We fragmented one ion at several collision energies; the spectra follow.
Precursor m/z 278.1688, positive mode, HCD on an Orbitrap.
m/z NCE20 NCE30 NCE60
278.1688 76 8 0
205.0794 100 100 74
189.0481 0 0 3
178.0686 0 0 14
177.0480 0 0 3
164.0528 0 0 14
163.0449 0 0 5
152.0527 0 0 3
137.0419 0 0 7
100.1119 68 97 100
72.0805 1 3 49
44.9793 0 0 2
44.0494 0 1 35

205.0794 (C11H13N2S+) rules the low-energy spectrum, and 100.1119 (C6H14N+) rules the high-energy one.
1. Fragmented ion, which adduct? [M+H]+
2. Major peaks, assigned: 205.0794 C11H13N2S+, 164.0528 C9H10NS+, 100.1119 C6H14N+, 72.0805 C4H10N+, 44.0494 C2H6N+
3. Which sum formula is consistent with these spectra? C15H23N3S
4. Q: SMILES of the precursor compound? CCN(CC)CCNc1nc2c(C)ccc(C)c2s1
